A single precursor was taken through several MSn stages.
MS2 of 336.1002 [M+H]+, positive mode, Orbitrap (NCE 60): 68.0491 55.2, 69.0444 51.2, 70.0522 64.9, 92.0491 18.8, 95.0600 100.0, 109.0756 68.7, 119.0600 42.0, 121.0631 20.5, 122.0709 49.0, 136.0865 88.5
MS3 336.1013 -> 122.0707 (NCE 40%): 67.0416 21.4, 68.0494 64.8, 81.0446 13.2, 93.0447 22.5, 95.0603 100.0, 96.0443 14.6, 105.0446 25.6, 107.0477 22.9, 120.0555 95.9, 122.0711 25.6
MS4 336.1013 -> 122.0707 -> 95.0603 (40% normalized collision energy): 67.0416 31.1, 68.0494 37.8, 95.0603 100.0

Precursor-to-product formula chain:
C15H18N3O4S+ -(C9H10O4S)-> C6H8N3+ -(CHN)-> C5H7N2+
FORMULA	C15H17N3O4S
SMILES	Cn1cc(NS(=O)(=O)c2ccc(CC(=O)O)cc2)c(C2CC2)n1
